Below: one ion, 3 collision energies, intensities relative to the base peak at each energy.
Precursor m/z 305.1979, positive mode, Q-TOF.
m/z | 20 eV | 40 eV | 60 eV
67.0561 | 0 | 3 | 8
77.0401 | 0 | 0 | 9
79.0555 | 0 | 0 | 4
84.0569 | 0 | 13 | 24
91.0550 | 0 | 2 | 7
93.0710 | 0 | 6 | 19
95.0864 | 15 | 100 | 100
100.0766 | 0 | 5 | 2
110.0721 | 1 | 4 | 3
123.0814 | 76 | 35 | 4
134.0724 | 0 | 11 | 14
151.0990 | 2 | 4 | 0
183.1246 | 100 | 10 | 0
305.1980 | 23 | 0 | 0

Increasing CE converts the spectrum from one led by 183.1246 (C8H15N4O+) to one led by 95.0864 (C7H11+).
1. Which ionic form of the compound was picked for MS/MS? [M+H]+
2. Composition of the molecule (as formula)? C16H24N4O2
3. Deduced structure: Cc1n[nH]c(C2CC(OC)CN2C(=O)C(C)=C2CCCC2)n1
